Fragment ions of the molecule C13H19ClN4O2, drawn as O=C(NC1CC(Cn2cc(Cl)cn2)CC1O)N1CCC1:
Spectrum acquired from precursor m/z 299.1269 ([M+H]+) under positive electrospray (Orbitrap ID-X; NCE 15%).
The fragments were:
>30%: 58.065 [C3H8N+], 242.069 [C10H13ClN3O2+], 281.117 [C13H18ClN4O+], 299.127 [C13H20ClN4O2+]. 5-30%: 181.053 [C9H10ClN2+], 224.059 [C10H11ClN3O+]. <5%: 79.054 [C6H7+], 179.118 [C10H15N2O+].
